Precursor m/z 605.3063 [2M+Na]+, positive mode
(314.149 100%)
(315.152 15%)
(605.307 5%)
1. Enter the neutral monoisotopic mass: 291.1583
2. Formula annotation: C15H21N3O3
3. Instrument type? Bruker timsTOF Pro 2
4. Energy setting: 20/40/60 eV combined
5. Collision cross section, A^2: 233.8
